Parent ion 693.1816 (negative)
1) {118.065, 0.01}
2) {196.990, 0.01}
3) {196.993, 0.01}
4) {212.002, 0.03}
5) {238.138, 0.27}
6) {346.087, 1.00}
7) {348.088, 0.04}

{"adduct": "[2M-H]-", "neutral_mass": "347.0940", "formula": "C16H17N3O4S", "precursor_ion": "C32H33N6O8S2-", "fragments": "346.087 C16H16N3O4S-, 212.002 C8H6NO4S-", "rdbe": "10", "smiles": "O=C1OCc2ccc(S(=O)(=O)NCC3CCc4nccn4C3)cc21", "name": "N-({5H,6H,7H,8H-imidazo[1,2-a]pyridin-6-yl}methyl)-3-oxo-1,3-dihydro-2-benzofuran-5-sulfonamide", "instrument": "Bruker timsTOF Pro 2", "collision_energy": "60 eV", "ccs": "252.2"}
